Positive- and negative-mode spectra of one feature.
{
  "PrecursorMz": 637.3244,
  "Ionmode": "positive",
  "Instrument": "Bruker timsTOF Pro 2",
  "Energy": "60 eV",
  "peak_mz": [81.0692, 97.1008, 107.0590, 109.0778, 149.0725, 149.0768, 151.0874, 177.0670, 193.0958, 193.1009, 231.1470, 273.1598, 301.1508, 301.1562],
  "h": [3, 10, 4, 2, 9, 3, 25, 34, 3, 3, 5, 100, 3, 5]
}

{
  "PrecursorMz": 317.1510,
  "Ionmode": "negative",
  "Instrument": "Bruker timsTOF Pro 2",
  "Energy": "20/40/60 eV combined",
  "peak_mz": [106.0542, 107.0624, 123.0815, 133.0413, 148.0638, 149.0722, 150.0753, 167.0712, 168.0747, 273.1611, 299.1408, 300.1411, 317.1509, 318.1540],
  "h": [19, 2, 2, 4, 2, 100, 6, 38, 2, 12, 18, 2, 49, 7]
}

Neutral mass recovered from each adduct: 318.1586 from 637.3244 as [2M+H]+; 318.1583 from 317.1510 as [M-H]-.
{"formula": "C17H22N2O4", "fragments": "from the [M-H]- precursor, 299.1408 C17H19N2O3-, 273.1611 C16H21N2O2-, 167.0712 C9H11O3-, 149.0722 C8H9N2O-, 106.0542 C6H6N2-", "smiles": "CC(=O)Nc1ccc(NC(=O)CC2(C(=O)O)CCCCC2)cc1"}
